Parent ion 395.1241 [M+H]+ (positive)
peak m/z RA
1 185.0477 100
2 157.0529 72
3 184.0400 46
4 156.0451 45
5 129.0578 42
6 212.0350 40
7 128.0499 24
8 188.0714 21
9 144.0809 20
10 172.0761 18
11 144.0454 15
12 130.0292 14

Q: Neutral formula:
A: C21H18N2O6
Q: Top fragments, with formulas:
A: 212.0350 C12H6NO3+, 188.0714 C11H10NO2+, 185.0477 C11H7NO2+, 184.0400 C11H6NO2+, 157.0529 C10H7NO+, 156.0451 C10H6NO+, 129.0578 C9H7N+, 128.0499 C9H6N+
Q: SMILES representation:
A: c12ccc(N3C(=O)c4ccccc4N4C(=O)CCC34C(=O)OC)cc1OCCO2
Q: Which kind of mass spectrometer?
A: Bruker timsTOF Pro 2
Q: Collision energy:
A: 60 eV
Q: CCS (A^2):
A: 186.8
